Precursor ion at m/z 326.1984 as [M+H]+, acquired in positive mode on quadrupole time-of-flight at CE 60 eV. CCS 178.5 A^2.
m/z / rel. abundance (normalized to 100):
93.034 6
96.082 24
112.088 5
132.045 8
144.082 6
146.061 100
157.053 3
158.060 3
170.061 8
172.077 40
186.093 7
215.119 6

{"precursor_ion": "C18H24N5O+", "formula": "C18H23N5O", "smiles": "c1(C2CCCN(Cc3nnc(CC)n3C)C2)nc2ccccc2o1"}
